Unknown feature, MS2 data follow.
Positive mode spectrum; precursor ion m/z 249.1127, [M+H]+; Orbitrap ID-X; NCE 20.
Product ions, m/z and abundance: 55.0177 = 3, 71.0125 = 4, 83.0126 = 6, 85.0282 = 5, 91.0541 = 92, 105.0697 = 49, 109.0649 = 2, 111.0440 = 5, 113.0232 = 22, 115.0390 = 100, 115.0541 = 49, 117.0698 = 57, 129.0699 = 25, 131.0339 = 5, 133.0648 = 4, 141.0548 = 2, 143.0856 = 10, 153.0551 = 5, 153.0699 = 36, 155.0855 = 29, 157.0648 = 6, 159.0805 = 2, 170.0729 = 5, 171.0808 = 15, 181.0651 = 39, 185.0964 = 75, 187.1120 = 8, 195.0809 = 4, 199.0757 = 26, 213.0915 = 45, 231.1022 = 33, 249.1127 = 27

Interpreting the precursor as [M+H]+ gives M = 249.1127 - 1.0073, i.e. 248.1054 Da.
Neutral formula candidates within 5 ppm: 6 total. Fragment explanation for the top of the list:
C14H16O4 +2.3 ppm, 80%
C15H12N4 -3.1 ppm, 45%
C12H18F2OS +3.1 ppm, 41%
C14H16O4 accounts for m/z 115.0390 as C5H7O3+, something the runner-up C15H12N4 cannot do.
Record: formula C14H16O4; mass accuracy +2.3 ppm; RDBE 7; chosen by fragment support.
Identify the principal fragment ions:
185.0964 C13H13O+, loss of CH4O3
117.0698 C9H9+, loss of C5H8O4
115.0541 C9H7+, loss of C5H10O4
115.0390 C5H7O3+, loss of C9H10O
91.0541 C7H7+, loss of C7H10O4; benzyl/tropylium
Observed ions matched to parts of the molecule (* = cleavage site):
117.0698 *C(*)CCc1ccccc1
115.0541 *C(*)CCc1ccccc1
115.0390 *C(=O)C=C(OC)C(*)O
91.0541 *Cc1ccccc1
Answer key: (+)-Dihydrokawain-5-ol (C14H16O4); SMILES COC1=CC(=O)OC(CCc2ccccc2)C1O
Classify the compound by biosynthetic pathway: Shikimates and Phenylpropanoids / Styrylpyrones / Kavalactones and derivatives
